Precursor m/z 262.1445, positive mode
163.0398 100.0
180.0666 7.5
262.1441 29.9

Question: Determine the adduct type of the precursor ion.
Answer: [M+H]+
Question: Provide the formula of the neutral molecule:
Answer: C15H19NO3
Question: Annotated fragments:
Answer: 180.0666 C9H10NO3+; 163.0398 C9H7O3+
Question: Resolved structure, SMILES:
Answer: CCC1(CNC(=O)c2cccc3c2OCCO3)CC1
Question: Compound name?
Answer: N-[(1-ethylcyclopropyl)methyl]-2,3-dihydro-1,4-benzodioxine-5-carboxamide
Question: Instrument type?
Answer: Bruker timsTOF Pro 2
Question: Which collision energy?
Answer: 20 eV
Question: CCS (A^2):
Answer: 160.2
